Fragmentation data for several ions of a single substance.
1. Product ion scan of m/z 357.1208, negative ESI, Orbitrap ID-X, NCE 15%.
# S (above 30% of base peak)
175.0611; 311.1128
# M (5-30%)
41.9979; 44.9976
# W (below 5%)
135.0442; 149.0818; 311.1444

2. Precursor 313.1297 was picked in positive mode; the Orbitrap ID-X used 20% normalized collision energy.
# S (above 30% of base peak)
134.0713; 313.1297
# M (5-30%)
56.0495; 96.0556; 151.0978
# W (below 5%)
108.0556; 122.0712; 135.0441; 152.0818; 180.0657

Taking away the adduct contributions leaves 312.1226 from 357.1208 as [M+HCOO]-, 312.1224 from 313.1297 as [M+H]+.
{"formula": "C16H16N4O3", "fragments": "from the [M+H]+ precursor, 151.0978 C7H11N4+; 135.0441 C8H7O2+; 134.0713 C7H8N3+; 96.0556 C4H6N3+; 56.0495 C3H6N+", "smiles": "O=C(Cc1ccc2c(c1)OCO2)N1CC(Nc2ccncn2)C1"}
